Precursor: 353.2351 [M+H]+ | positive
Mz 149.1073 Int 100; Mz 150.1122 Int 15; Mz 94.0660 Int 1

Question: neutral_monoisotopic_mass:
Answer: 352.2263
Question: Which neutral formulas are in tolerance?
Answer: C21H28N4O (+4.3 ppm), C17H33FO6 (+4.8 ppm), C18H32N4OS (-5.3 ppm), C18H38ClO2P (-5.6 ppm), C14H25FN10 (+8.7 ppm); 26 CHNOPSFCl formulas within 10 ppm
Question: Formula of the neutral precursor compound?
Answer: C21H28N4O
Question: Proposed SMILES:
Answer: CCN(C)c1ccc(CN2CCC(C(=O)Nc3ccccc3)CC2)cn1
Question: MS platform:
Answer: Bruker timsTOF Pro 2
Question: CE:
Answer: 20 eV
Question: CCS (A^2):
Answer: 195.1
